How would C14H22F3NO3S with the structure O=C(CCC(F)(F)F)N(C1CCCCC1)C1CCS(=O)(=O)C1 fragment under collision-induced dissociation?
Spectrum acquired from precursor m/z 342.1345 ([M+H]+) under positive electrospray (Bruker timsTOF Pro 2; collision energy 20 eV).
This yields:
83.0861 5
125.0211 10
136.0431 43
138.1281 5
218.1212 44
242.0460 6
260.0568 100
342.1350 18
CCS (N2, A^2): 169.9
